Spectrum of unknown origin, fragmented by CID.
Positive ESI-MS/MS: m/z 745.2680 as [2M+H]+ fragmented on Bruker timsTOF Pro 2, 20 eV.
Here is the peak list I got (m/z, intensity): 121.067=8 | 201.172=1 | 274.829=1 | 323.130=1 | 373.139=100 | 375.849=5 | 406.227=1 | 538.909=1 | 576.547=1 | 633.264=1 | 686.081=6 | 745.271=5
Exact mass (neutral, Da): 372.1321
Precursor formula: C38H41N4O12+
MS2 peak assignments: 373.139 C19H21N2O6+, 121.067 C8H9O+
Molecular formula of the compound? C19H20N2O6
What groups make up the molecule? carboxylic acid; amide; lactam; methoxy; benzene ring; furan
Q: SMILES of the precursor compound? COc1ccc(CN2CC(C(=O)NCc3ccc(C(=O)O)o3)CC2=O)cc1
